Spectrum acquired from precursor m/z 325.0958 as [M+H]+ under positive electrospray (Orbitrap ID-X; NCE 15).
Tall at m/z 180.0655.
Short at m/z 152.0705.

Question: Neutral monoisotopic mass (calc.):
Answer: 324.0892
Question: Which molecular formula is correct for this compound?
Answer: C13H16N4O4S
Question: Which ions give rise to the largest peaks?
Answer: 180.0655 C9H10NO3+
Question: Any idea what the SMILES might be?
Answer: COCc1nnc(NC(=O)Cn2cc(OC)c(=O)cc2C)s1
Question: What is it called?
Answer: 2-(5-methoxy-2-methyl-4-oxopyridin-1(4H)-yl)-N-(5-(methoxymethyl)-1,3,4-thiadiazol-2-yl)acetamide
